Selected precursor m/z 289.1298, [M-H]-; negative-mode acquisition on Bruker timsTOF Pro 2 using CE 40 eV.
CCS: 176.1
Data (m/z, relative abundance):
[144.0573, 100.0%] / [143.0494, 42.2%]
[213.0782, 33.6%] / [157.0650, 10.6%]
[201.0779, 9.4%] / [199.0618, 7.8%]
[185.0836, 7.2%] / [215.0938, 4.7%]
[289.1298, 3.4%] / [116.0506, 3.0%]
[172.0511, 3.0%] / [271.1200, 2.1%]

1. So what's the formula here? C14H18N4O3
2. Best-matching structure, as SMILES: c1cc(-c2ncn[nH]2)ccc1C(=O)N(C)CC(O)COC
3. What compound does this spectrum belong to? N-(2-hydroxy-3-methoxypropyl)-N-methyl-4-(1H-1,2,4-triazol-5-yl)benzamide
